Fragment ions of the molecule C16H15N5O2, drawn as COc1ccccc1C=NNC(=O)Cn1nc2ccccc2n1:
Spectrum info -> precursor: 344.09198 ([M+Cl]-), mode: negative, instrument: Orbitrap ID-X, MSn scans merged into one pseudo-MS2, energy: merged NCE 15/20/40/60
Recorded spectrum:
m/e | intensity | annotation
:-: | :-: | :-:
118.04118 | 100 | C6H4N3-
117.04593 | 84 | C7H5N2-
308.11524 | 83 | C16H14N5O2-
158.03592 | 14 | C8H4N3O-
41.99837 | 12 | CNO-
102.03509 | 12 | C7H4N-
90.03490 | 5 | C6H4N-
143.02534 | 3 | C8H3N2O-
92.05070 | 2 | C6H6N-
